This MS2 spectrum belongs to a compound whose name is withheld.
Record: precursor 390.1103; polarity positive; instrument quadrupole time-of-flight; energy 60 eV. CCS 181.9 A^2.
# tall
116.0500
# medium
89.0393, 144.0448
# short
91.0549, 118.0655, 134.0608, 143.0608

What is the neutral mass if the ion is [M+H]+? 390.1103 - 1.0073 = 389.1030 Da.
Taking C16H18F3N3O3S from the 149 candidates at 10 ppm (+2.4 ppm error, RDBE 8).
Observed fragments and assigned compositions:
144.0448 C9H6NO+, loss of C7H13F3N2O2S
118.0655 C8H8N+, loss of C8H11F3N2O3S
116.0500 C8H6N+, loss of C8H13F3N2O3S
The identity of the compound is O=C(NCC1CCN(S(=O)(=O)C(F)(F)F)CC1)c1cccc2cc[nH]c12, formula C16H18F3N3O3S.
